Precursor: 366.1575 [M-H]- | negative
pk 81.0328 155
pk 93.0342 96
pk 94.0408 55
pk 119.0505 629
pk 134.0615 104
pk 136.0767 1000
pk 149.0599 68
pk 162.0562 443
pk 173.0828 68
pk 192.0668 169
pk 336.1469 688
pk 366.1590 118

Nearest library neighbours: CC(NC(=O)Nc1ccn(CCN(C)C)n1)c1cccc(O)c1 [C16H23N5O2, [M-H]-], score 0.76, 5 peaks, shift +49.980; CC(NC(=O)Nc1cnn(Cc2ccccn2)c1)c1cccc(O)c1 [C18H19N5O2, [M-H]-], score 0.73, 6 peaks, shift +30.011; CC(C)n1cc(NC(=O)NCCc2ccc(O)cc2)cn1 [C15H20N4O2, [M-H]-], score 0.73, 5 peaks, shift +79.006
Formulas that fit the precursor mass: C19H21N5O3 (+0.9 ppm), C16H28ClF2N3S (-3.5 ppm), C13H25F4NO6 (+8.1 ppm), C16H31ClNO4P (-8.6 ppm); 57 CHNOPSFCl formulas within 10 ppm
Formula: C19H21N5O3
Fragmentation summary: 336.1469 C18H18N5O2-, 192.0668 C10H10NO3-, 162.0562 C9H8NO2-, 136.0767 C8H10NO-, 119.0505 C8H7O-
Molecular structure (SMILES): CC(CO)(NC(=O)Nc1ccn(Cc2ccccn2)n1)c1cccc(O)c1
Instrument: Bruker timsTOF Pro 2
Energy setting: 20/40/60 eV combined
Collision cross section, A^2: 186.7
